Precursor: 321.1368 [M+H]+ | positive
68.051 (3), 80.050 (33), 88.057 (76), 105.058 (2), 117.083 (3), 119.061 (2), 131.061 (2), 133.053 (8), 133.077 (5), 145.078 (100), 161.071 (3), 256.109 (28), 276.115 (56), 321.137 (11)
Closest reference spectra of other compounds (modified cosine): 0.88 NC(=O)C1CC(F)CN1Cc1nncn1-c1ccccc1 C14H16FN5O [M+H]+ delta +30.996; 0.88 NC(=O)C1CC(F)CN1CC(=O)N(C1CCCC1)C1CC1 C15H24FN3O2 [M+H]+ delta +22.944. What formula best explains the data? C15H17FN4O3. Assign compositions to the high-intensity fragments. 276.115 C14H15FN3O2+, 161.071 C9H9N2O+, 145.078 C6H10FN2O+, 133.077 C5H10FN2O+, 117.083 C5H10FN2+, 88.057 C4H7FN+. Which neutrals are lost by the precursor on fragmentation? CH3NO (formamide (or NH3 + CO)) to 276.115. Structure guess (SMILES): NC(=O)C1CC(F)CN1CC(=O)N1CC(=O)Nc2ccccc21. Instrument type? Bruker timsTOF Pro 2. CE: stepped 20/40/60 eV. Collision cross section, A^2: 174.9.
